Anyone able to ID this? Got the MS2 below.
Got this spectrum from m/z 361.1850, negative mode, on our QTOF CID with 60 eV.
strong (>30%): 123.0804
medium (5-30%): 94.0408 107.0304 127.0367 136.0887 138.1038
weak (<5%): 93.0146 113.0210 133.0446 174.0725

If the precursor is [M-H]-, then M = 361.1850 + 1.0073 = 362.1923 Da.
Taking C19H24F2N4O from the 48 candidates at 10 ppm (+1.3 ppm error, RDBE 9).
Which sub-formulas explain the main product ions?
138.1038 C7H12N3-, loss of C12H11F2NO
133.0446 C9H6F-, loss of C10H17FN4O
127.0367 C7H5F2-, loss of C12H18N4O
107.0304 C7H4F-, loss of C12H19FN4O
94.0408 C4H4N3-, loss of C15H19F2NO
Fragmentation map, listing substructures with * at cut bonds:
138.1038 *Nc1cc(CCC)nn1C
127.0367 *C(*)c1cc(F)ccc1F
94.0408 *Nc1cc(*)nn1C
Identified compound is 3-(2,5-difluorophenyl)-N-(1-methyl-3-propyl-1H-pyrazol-5-yl)piperidine-1-carboxamide; C19H24F2N4O; CCCc1cc(NC(=O)N2CCCC(c3cc(F)ccc3F)C2)n(C)n1
